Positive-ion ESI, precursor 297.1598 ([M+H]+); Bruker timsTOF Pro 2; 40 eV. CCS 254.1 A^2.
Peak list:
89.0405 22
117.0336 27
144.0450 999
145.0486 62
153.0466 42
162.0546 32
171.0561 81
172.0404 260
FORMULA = C18H20N2O2
SMILES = O=C(c1cc2ccccc2c(=O)[nH]1)N(CC1CC1)CC1CC1
